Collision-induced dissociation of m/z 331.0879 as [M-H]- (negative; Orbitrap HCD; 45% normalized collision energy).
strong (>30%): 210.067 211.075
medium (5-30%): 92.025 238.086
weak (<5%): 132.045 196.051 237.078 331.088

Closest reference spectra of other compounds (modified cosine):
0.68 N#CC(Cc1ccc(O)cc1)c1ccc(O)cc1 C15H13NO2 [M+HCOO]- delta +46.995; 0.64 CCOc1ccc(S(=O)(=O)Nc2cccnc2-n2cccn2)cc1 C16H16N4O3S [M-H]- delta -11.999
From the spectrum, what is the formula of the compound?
C15H16N4O3S
Rings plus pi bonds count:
10
SMILES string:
CCOc1ccc(S(=O)(=O)Nc2cnc3ccnn3c2)cc1C
